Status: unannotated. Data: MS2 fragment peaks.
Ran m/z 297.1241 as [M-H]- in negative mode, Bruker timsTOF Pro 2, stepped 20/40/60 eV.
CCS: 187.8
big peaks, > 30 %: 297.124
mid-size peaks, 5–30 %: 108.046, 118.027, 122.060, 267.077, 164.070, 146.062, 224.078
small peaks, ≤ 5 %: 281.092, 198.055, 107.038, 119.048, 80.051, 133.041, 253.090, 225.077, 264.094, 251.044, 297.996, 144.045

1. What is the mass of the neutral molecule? 298.1317
2. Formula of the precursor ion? C17H17N2O3-
3. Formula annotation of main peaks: 281.092 C16H13N2O3-; 267.077 C15H11N2O3-; 164.070 C9H10NO2-; 146.062 C9H8NO-; 122.060 C7H8NO-; 108.046 C6H6NO-; 107.038 C6H5NO-; 80.051 C5H6N-
4. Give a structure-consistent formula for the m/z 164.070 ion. C9H10NO2-
5. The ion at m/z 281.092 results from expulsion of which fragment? CH4
6. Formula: C17H18N2O3
7. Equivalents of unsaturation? 10
8. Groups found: amide, phenol, methoxy, benzene ring, pyridine
9. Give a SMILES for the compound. COc1ccc(C2(NC(=O)c3cc(C)nc(O)c3)CC2)cc1
10. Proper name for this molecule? 2-hydroxy-N-[1-(4-methoxyphenyl)cyclopropyl]-6-methylpyridine-4-carboxamide
